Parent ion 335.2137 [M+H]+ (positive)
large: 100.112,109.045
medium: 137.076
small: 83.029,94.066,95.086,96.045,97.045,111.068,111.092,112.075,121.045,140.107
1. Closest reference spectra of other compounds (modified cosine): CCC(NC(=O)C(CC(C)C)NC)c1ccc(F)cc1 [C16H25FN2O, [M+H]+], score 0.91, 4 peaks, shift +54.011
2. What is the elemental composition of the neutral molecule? C19H27FN2O2
3. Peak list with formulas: 137.076 C9H10F+, 109.045 C7H6F+, 100.112 C6H14N+
4. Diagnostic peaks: 109.045 = fluorobenzyl
5. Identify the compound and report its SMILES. C(C)(C)(CC(=O)NC1C(=O)NCC1(CC)CC)c1ccc(F)cc1
6. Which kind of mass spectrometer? Bruker timsTOF Pro 2
7. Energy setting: 60 eV
8. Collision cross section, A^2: 173.3
